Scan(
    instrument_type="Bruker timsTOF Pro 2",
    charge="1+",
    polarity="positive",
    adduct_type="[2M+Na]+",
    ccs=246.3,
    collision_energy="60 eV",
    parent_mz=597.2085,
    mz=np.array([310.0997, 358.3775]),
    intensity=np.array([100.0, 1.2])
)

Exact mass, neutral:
287.1092
From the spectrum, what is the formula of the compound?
C15H17N3OS
